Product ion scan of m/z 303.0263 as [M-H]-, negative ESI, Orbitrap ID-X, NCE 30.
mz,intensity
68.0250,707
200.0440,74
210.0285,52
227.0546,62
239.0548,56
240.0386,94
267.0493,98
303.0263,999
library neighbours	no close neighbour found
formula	C11H8ClF3N4O
fragments	267.0493 C11H6F3N4O-; 240.0386 C10H5F3N3O-; 239.0548 C10H6F3N4-; 227.0546 C9H6F3N4-; 210.0285 C9H3F3N3-; 68.0250 C2H2N3-
neutral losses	ClH (hydrogen chloride) to 267.0493
name	2-chloro-N-[2-(1H-1,2,4-triazol-1-yl)-5-(trifluoromethyl)phenyl]acetamide
smiles	O=C(CCl)Nc1cc(C(F)(F)F)ccc1-n1cncn1
